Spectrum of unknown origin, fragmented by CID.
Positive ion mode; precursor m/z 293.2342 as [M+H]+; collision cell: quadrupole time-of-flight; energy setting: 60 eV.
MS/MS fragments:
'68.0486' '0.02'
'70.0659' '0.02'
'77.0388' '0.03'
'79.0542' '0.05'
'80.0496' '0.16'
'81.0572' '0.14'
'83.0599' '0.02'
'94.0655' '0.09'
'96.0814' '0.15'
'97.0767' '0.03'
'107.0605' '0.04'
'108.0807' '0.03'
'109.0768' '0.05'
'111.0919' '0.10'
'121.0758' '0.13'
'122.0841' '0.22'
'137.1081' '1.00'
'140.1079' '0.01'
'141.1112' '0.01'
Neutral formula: C16H28N4O. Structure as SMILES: Cc1nn(C)c(C)c1C(C)NC(=O)CC1CCN(C)CC1.
